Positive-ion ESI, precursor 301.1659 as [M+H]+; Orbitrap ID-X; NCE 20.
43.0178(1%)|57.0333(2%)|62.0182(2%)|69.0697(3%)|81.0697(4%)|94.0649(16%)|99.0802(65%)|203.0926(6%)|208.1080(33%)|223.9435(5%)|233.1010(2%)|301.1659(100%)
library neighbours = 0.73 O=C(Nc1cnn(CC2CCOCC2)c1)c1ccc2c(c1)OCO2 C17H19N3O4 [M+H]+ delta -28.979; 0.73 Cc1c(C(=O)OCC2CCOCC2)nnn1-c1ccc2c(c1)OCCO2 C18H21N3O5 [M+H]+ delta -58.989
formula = C16H20N4O2
precursor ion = C16H21N4O2+
fragments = 208.1080 C10H14N3O2+; 99.0802 C6H11O+; 94.0649 C6H8N+
rdbe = 9
groups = urea, benzene ring, pyrazole
smiles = O=C(Nc1ccccc1)Nc1cnn(CC2CCOCC2)c1
